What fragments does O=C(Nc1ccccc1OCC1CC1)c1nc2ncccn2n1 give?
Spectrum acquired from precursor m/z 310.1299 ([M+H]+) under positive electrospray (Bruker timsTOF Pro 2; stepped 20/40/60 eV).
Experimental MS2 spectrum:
# >30%
147.031,238.073,256.084,310.131
# 5-30%
79.030,92.025,121.051,136.040,250.073
# <5%
80.050,108.045,292.120
